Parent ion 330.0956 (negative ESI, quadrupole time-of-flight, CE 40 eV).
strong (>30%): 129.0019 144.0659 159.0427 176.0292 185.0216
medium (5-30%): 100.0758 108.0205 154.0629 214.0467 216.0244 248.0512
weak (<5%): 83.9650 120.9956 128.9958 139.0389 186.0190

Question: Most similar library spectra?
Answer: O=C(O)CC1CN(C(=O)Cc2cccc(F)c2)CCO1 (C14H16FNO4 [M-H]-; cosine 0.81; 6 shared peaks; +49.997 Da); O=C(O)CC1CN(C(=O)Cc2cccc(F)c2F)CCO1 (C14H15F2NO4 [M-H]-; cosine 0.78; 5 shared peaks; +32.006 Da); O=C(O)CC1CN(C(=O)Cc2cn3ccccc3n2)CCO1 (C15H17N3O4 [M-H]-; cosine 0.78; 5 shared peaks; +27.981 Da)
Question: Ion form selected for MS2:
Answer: [M-H]-
Question: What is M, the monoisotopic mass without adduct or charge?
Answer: 331.1031
Question: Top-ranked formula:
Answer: C15H16F3NO4
Question: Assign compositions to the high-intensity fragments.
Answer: 185.0216 C9H4F3O-, 159.0427 C8H6F3-, 144.0659 C6H10NO3-
Question: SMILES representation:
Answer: O=C(O)CC1CN(C(=O)Cc2ccccc2C(F)(F)F)CCO1
